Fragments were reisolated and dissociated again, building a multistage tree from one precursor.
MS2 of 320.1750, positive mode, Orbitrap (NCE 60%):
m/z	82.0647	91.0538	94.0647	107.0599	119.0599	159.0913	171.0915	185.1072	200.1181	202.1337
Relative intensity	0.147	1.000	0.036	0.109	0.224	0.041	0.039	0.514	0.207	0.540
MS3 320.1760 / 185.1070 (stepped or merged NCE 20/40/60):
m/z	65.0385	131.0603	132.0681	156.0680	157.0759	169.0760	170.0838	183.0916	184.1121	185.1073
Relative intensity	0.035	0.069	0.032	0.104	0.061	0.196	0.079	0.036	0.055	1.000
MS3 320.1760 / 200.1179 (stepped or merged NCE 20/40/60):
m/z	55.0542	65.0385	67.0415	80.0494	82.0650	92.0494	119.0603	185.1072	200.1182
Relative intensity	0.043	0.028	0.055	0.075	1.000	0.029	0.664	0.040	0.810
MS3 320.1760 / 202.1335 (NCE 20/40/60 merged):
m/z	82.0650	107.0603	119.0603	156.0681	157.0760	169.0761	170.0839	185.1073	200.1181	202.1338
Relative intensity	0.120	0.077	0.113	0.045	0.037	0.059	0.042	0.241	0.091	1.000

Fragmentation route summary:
C20H22N3O+, minus C8H9NO gives C12H13N2+
C20H22N3O+, minus C8H8O gives C12H14N3+
C20H22N3O+, minus C8H6O gives C12H16N3+
ADDUCT: [M+H]+
FORMULA: C20H21N3O
SMILES: O=C(Cc1ccccc1)N1CCC(c2nc3ccccc3[nH]2)CC1
